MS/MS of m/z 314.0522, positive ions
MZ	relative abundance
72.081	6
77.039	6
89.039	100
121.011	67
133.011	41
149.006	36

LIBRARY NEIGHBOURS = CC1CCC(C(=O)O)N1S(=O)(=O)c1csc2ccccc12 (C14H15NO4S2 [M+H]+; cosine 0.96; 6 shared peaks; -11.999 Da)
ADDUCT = [M+H]+
FORMULA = C13H15NO4S2
FRAGMENTS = 133.011 C8H5S+; 77.039 C6H5+; 72.081 C4H10N+
DIAGNOSTIC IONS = 77.039 = phenyl
NAME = 2-(N-ethyl-1-benzothiophene-3-sulfonamido)propanoic acid
SMILES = CCN(C(C)C(=O)O)S(=O)(=O)c1csc2ccccc12
INSTRUMENT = Bruker timsTOF Pro 2
COLLISION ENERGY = 60 eV
